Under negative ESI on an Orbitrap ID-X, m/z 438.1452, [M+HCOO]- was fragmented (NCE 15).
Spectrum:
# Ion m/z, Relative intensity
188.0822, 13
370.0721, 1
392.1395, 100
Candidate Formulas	C17H23N5O4S (-0.2 ppm), C16H25ClFN3O5 (+0.8 ppm), C12H26F2N3O7P (-1.6 ppm), C16H21FN7O2P (-2.1 ppm); 63 CHNOPSFCl formulas within 5 ppm
Formula	C17H23N5O4S
Fragments	392.1395 C17H22N5O4S-
Smiles	CC1N=C(C(=O)NCCN2CCS(=O)(=O)CC2)NN(c2ccccc2)C1=O
